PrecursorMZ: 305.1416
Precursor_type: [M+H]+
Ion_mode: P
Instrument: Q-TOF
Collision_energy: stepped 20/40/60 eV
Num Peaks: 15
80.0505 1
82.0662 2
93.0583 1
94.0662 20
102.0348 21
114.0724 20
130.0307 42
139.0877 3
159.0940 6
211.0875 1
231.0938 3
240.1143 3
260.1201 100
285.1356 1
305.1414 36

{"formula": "C15H17FN4O2", "smiles": "N#Cc1ccc(C(=O)NCC2CC(F)CN2CC(N)=O)cc1", "name": "N-{[(2S,4S)-1-(carbamoylmethyl)-4-fluoropyrrolidin-2-yl]methyl}-4-cyanobenzamide"}
